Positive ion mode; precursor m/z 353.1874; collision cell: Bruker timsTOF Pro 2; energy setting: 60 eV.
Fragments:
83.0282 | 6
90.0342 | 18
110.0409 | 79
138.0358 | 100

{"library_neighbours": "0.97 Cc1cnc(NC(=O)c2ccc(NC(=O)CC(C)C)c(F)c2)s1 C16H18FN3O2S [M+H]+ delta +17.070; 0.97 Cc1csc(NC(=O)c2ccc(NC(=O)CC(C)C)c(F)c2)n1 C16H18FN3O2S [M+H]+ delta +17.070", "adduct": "[M+H]+", "candidate_formulas": "C19H29O4P (-0.6 ppm), C18H25FN2O4 (+0.8 ppm), C11H22F6N6 (-2.5 ppm), C18H28ClF3O (+5.8 ppm), C15H25N6O2P (+7.0 ppm); 45 CHNOPSFCl formulas within 10 ppm", "formula": "C18H25FN2O4", "precursor_ion": "C18H26FN2O4+", "fragments": "138.0358 C7H5FNO+, 110.0409 C6H5FN+, 90.0342 C6H4N+", "groups": "carboxylic acid, amide, benzene ring, aryl fluoride", "smiles": "CC(C)CC(=O)Nc1ccc(C(=O)NC(CC(C)C)C(=O)O)cc1F"}
